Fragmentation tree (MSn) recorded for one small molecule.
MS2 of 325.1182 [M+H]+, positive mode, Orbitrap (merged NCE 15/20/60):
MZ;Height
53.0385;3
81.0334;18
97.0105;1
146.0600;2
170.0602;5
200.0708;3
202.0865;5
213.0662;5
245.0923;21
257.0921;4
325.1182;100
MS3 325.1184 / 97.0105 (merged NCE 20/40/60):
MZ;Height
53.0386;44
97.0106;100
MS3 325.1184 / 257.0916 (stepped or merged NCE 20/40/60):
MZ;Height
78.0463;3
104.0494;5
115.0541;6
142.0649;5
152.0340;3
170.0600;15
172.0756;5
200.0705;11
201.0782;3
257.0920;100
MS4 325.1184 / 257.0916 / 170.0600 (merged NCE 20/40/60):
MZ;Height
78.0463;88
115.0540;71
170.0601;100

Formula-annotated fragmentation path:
C18H17N2O4+, minus C4H4O gives C14H13N2O3+, minus C3H5NO2 gives C11H8NO+
Q: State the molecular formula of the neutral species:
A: C18H16N2O4
Q: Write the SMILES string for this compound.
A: O=C(NCc1ccco1)c1cn(-c2ccccc2)c(=O)cc1OC
